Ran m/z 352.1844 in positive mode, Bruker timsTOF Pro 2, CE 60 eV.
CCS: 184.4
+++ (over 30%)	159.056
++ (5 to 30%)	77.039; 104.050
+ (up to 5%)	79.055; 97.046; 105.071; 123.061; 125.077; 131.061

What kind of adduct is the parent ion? [M+H]+. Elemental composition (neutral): C18H23F2N3O2. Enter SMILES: COC1(CNC(=O)c2nn(C)c3ccccc23)CCC(C(F)F)CC1.
